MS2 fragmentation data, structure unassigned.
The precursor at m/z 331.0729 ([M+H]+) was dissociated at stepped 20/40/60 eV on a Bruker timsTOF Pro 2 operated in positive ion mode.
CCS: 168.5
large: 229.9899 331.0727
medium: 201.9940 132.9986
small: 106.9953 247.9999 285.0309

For [M+H]+ the neutral molecule weighs 331.0729 - 1.0073 = 330.0656.
99 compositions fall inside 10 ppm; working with C14H13F3N2O2S (+1.9 ppm; RDBE 8).
Fragment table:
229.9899 C9H3F3NOS+, loss of C5H11NO
201.9940 C8H3F3NS+, loss of C6H11NO2
Substructures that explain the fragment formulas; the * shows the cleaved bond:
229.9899 *C(=O)c1cccc2sc(C(F)(F)F)nc12
201.9940 *c1cccc2sc(C(F)(F)F)nc12
Verdict: CCOC1CN(C(=O)c2cccc3sc(C(F)(F)F)nc23)C1 (formula C14H13F3N2O2S).
